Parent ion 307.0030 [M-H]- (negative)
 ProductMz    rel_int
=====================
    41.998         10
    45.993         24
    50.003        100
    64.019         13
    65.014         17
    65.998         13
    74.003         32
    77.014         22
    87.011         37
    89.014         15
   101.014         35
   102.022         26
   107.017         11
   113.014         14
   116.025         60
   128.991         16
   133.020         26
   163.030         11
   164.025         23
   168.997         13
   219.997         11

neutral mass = 308.0112
formula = C12H6ClFN4O3
smiles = c1c(Cl)cc(F)cc1Nc1ccc2nonc2c1[N+](=O)[O-]
instrument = Orbitrap ID-X
collision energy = 60% (normalized)
